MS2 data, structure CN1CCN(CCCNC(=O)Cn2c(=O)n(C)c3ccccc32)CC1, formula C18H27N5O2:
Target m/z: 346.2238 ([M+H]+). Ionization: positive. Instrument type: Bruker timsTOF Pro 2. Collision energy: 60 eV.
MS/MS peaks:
92.0502 / 11.6 C6H6N+, 133.0769 / 40.0 C8H9N2+, 161.0717 / 100.0 C9H9N2O+
CCS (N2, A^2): 181.2
